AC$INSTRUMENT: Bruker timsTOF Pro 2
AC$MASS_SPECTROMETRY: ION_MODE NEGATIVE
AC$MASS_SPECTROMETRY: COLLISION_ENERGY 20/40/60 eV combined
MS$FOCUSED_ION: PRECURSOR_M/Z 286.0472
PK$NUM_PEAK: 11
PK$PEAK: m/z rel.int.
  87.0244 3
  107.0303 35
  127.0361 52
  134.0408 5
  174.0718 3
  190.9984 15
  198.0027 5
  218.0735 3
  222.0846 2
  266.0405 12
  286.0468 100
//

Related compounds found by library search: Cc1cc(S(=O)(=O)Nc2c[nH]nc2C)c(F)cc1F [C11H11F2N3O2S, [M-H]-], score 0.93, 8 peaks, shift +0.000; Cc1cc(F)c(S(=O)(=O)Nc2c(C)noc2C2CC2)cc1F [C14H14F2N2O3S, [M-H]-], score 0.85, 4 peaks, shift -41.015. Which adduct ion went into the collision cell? [M-H]-. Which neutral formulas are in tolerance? C11H11F2N3O2S (+1.6 ppm), C10H10FN3O6 (-3.1 ppm), C9H13F3NO4P (+3.6 ppm), C8H18ClN3O2S2 (+5.5 ppm), C13H9F4NO2 (-8.6 ppm); 40 CHNOPSFCl formulas within 10 ppm. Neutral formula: C11H11F2N3O2S. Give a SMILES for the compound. Cc1cc(F)c(S(=O)(=O)Nc2c[nH]nc2C)cc1F.
